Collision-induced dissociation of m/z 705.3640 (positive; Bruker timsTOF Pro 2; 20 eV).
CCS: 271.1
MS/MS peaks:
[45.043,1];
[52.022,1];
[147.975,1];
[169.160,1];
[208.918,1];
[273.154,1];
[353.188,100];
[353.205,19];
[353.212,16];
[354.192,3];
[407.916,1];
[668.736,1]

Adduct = [2M+H]+
Precursor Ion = C42H49N4O6+
Formula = C21H24N2O3
Smiles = O=C(NCc1ccc(-c2ccc3c(c2)CCO3)cc1)N1CCCC(O)C1
